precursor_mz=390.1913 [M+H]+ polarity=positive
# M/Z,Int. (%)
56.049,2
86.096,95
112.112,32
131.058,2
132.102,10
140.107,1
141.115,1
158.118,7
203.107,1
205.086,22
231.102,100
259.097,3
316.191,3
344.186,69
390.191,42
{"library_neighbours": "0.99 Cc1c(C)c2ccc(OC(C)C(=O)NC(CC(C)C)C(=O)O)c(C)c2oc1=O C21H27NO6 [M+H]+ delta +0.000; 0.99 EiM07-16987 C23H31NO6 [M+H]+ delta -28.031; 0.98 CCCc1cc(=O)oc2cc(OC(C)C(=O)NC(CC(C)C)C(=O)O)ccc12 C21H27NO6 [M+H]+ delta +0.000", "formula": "C21H27NO6", "fragments": "344.186 C20H26NO4+, 231.102 C14H15O3+, 205.086 C12H13O3+, 112.112 C7H14N+, 86.096 C5H12N+", "neutral_losses": "CH2O2 (formic acid (or H2O + CO)) to 344.186", "diagnostic_ions": "86.096 = leucine/isoleucine immonium", "smiles": "CCc1cc(=O)oc2c(C)c(OC(C)C(=O)NC(CC(C)C)C(=O)O)ccc12", "name": "EiM07-16861", "instrument": "Orbitrap ID-X", "collision_energy": "NCE 20"}
